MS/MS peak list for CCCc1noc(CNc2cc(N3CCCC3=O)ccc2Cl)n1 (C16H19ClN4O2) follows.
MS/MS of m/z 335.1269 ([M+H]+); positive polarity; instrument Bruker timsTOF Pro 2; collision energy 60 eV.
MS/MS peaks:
104.050|17(C7H6N+) 132.069|27(C8H8N2+) 133.077|56(C8H9N2+) 140.027|100(C7H7ClN+) 145.077|18(C9H9N2+) 146.084|15(C9H10N2+) 153.022|12(C7H6ClN2+) 155.038|13(C7H8ClN2+) 159.093|37 160.077|12(C10H10NO+) 167.038|18(C8H8ClN2+) 187.087|26(C11H11N2O+) 188.094|15 195.045|13 223.064|33(C11H12ClN2O+)
